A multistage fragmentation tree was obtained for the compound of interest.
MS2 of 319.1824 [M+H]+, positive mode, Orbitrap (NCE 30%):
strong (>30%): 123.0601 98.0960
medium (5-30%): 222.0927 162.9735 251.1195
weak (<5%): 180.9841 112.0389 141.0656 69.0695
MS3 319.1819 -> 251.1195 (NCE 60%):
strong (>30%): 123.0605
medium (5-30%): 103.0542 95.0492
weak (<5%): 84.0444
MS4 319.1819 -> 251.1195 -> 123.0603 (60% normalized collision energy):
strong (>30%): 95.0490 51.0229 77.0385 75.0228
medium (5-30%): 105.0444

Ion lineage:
C18H24FN2O2+ -(C5H8)-> C13H16FN2O2+ -(C5H8N2O2)-> C8H8F+
formula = C18H23FN2O2
smiles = Cc1cccc(F)c1CNC(=O)C1CC(=O)N(C2CCCC2)C1
